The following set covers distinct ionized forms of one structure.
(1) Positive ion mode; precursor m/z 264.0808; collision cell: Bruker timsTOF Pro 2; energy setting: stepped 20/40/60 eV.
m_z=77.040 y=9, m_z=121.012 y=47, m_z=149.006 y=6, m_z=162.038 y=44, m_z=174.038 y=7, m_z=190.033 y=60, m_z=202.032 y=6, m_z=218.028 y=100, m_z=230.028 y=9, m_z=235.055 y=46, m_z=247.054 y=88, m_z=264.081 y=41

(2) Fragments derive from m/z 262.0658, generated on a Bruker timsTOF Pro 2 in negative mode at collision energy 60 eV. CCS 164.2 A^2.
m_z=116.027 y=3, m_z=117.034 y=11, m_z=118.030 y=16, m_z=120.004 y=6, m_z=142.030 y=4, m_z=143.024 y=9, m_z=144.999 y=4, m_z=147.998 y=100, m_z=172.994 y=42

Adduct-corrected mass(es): 263.0735 from 264.0808 as [M+H]+; 263.0731 from 262.0658 as [M-H]-.
Q: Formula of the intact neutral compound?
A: C12H13N3O2S
Q: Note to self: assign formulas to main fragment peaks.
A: from the [M+H]+ precursor, 247.054 C12H11N2O2S+, 235.055 C11H11N2O2S+, 218.028 C11H8NO2S+, 190.033 C10H8NOS+, 162.038 C9H8NS+
Q: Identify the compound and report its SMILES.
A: NCCc1nc(-c2ccc(O)c(C(N)=O)c2)cs1
